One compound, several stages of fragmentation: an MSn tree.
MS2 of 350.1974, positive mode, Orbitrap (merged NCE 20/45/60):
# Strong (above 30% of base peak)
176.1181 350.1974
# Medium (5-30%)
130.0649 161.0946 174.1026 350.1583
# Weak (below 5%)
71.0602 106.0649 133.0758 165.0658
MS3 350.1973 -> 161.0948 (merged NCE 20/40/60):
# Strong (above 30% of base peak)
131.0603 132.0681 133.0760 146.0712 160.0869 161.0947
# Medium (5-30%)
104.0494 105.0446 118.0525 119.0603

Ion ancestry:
C20H24N5O+ -(C11H13N2O)-> C9H11N3+
- Ion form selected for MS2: [M+H]+
- So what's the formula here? C20H23N5O
- 2D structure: CN(C)c1ncc2c(n1)CCC(NC(=O)Cn1ccc3ccccc31)C2
